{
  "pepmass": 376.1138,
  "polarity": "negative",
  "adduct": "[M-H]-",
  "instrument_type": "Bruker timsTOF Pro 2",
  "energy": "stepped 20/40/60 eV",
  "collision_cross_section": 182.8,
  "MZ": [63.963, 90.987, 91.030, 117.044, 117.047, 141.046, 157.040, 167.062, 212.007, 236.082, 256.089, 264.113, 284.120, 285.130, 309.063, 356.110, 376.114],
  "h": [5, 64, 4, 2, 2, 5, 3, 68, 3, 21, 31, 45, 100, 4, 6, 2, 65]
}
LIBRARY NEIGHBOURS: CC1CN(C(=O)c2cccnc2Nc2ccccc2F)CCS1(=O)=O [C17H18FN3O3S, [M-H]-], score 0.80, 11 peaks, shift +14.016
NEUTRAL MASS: 377.1209
FORMULA: C18H20FN3O3S
FRAGMENTS: 284.120 C16H15FN3O-, 167.062 C11H7N2-, 90.987 C2H3O2S-
SMILES: CC1(C)CN(C(=O)c2cccnc2Nc2ccccc2F)CCS1(=O)=O
